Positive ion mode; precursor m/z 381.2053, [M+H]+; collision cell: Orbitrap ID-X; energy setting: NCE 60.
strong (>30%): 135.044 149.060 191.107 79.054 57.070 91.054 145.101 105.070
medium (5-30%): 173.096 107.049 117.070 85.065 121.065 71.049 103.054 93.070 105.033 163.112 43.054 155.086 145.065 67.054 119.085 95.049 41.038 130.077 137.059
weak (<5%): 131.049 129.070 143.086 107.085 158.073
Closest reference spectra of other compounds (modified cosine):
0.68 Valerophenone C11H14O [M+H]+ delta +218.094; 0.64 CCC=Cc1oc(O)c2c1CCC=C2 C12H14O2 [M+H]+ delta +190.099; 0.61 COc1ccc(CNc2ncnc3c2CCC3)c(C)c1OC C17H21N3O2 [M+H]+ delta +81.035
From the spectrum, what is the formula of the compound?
C24H28O4
Characteristic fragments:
57.070 = butyl cation
Classification:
Furanones
Structure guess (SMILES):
CCCC=C1OC(=O)C2=C1CCC1C3C=C4C(=O)OC(=CCCC)C4(CC3)C21
What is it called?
Levistilide A
